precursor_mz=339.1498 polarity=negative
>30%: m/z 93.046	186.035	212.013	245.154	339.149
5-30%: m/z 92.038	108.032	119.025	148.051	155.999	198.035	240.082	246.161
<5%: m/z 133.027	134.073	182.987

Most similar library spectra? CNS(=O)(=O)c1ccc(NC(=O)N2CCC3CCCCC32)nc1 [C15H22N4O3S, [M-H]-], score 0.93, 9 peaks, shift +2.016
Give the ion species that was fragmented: [M-H]-
Anyone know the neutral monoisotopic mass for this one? 340.1569
From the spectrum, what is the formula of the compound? C15H24N4O3S
What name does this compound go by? 3,3-dimethyl-N-[5-(methylsulfamoyl)pyridin-2-yl]-2-(propan-2-yl)azetidine-1-carboxamide
2D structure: CNS(=O)(=O)c1ccc(NC(=O)N2CC(C)(C)C2C(C)C)nc1
Which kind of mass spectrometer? Bruker timsTOF Pro 2
Collision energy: 40 eV
Collision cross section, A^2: 262.5
